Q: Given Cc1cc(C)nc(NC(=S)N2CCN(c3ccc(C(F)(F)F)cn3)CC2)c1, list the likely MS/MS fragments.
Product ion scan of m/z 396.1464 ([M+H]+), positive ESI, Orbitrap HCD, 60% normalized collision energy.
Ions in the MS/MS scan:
79.0543 : 5
95.0492 : 2
106.0652 : 11
124.0758 : 27
140.0531 : 4
165.0484 : 100
189.0639 : 9
